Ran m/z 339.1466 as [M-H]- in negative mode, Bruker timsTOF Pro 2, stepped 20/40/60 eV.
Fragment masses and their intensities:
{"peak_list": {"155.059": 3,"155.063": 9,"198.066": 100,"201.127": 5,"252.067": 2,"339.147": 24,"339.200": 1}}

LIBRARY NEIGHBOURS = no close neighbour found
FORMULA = C18H20N4O3
SMILES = O=C(NCCC(=O)N1CCOCC1)c1cnc(-c2ccccc2)nc1
